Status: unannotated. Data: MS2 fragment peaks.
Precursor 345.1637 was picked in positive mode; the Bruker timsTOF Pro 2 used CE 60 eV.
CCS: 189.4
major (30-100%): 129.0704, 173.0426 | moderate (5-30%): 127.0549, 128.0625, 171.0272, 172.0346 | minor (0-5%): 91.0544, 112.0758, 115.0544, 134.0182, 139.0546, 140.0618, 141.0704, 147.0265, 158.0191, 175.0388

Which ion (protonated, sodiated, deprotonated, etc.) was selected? [M+H]+
Neutral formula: C19H24N2O2S
Deduced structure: CC1CN(CC(=O)NC(c2ccccc2)c2cccs2)CC(C)O1
